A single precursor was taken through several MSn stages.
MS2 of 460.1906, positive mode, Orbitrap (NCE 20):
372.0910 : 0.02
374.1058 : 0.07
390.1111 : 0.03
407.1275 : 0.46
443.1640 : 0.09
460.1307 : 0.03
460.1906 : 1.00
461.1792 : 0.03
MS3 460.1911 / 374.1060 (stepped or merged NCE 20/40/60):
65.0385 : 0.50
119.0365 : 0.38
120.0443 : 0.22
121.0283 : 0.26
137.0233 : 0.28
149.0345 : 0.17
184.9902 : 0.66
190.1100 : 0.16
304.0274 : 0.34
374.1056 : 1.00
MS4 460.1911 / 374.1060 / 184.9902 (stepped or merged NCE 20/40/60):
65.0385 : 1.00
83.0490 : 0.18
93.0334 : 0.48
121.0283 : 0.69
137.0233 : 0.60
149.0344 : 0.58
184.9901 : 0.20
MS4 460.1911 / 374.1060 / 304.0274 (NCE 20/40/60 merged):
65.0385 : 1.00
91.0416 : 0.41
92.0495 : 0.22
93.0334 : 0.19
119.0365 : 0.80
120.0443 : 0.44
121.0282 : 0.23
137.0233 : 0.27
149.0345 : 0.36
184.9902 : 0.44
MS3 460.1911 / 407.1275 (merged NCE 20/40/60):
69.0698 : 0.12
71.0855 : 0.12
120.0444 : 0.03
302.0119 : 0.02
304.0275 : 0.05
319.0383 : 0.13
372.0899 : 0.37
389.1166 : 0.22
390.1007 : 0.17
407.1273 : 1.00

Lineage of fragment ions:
C23H30N3O5S+, minus C4H10N2 gives C19H20NO5S+, minus C12H15NO gives C7H5O4S+
C23H30N3O5S+, minus C4H10N2 gives C19H20NO5S+, minus C5H10 gives C14H10NO5S+
C23H30N3O5S+, minus CH9O2 gives C22H21N3O3S+
1. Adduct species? [M+H]+
2. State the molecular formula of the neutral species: C23H29N3O5S
3. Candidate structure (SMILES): CC(C)CCOc1ccc(S(=O)(=O)Nc2ccc(C(=O)N3CCCC3)cc2)cc1C(N)=O
